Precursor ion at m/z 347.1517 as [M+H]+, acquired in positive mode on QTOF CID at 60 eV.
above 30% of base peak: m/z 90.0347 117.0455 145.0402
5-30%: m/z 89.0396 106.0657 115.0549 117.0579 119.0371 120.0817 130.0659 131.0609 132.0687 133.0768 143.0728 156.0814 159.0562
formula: C20H18N4O2
name: N-(2-cyclopropyl-2,3-dihydro-1H-isoindol-4-yl)-4-oxo-1,4-dihydrocinnoline-3-carboxamide
smiles: O=C(Nc1cccc2c1CN(C1CC1)C2)c1n[nH]c2ccccc2c1=O
